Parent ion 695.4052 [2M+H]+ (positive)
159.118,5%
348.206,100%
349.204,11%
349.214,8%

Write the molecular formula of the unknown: C22H25N3O
SMILES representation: Cc1cc(C)cc(C2(C(=O)N(C)Cc3nc4ccccc4[nH]3)CCC2)c1
Proper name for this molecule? N-[(1H-1,3-benzodiazol-2-yl)methyl]-1-(3,5-dimethylphenyl)-N-methylcyclobutane-1-carboxamide
MS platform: Bruker timsTOF Pro 2
Energy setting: 40 eV
Collision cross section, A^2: 266.7
